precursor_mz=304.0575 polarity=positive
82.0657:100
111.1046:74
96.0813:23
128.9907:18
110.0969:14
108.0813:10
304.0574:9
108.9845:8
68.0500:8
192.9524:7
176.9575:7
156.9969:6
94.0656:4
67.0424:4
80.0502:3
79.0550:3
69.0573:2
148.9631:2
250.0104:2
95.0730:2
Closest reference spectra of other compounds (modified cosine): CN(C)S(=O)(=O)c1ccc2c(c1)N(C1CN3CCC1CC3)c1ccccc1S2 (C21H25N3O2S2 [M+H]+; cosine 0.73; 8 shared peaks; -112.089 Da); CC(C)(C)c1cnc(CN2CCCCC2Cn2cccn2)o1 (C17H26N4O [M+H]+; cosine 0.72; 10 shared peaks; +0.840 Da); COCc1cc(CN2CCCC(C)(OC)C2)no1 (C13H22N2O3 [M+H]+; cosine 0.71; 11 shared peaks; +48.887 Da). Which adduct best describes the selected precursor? [M+H-H2O]+. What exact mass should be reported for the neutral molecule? 321.0602. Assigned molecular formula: C13H17ClFNO3S. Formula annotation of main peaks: 128.9907 C6H3ClF+; 111.1046 C7H13N+; 110.0969 C7H12N+; 96.0813 C6H10N+; 82.0657 C5H8N+. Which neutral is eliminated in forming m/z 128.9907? C7H13NO2S. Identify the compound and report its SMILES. Fc1c(Cl)cccc1S(=O)(=O)N(CC(C)(C)O)C1CC1. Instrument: Bruker timsTOF Pro 2. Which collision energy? stepped 20/40/60 eV. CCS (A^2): 157.7.
